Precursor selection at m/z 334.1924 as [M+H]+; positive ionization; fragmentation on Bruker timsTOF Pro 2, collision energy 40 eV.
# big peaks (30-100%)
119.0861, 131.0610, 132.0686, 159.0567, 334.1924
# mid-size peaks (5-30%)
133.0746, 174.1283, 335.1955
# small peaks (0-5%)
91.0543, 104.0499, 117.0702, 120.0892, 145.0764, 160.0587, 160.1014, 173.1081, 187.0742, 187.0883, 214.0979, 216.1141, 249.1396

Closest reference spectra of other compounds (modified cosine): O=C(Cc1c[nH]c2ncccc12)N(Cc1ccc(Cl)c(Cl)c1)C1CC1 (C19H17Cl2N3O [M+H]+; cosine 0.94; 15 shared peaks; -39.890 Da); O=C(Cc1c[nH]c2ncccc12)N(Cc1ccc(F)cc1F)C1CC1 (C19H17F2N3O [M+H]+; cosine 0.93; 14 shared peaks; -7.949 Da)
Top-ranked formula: C21H23N3O
Top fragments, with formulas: 174.1283 C12H16N+, 159.0567 C9H7N2O+, 132.0686 C8H8N2+, 131.0610 C8H7N2+, 119.0861 C9H11+
Index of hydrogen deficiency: 12
Q: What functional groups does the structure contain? amide, benzene ring, pyridine
Molecular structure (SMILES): Cc1ccc(CN(C(=O)Cc2c[nH]c3ncccc23)C2CC2)cc1C
